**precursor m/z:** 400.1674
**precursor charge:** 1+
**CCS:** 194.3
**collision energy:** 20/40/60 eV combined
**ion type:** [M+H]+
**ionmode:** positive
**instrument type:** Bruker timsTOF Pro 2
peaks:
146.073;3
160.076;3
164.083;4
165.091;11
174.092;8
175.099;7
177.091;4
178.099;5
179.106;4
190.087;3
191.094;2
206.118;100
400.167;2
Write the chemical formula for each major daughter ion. 206.118 C12H16NO2+; 190.087 C11H12NO2+; 179.106 C11H15O2+; 177.091 C11H13O2+; 175.099 C11H13NO+; 174.092 C11H12NO+; 165.091 C10H13O2+
Top-ranked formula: C21H22FN3O4
Count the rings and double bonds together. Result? 12
Tentative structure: COc1cc2c(cc1OC)CN(Cc1nc(COc3ccc(F)cc3)no1)CC2
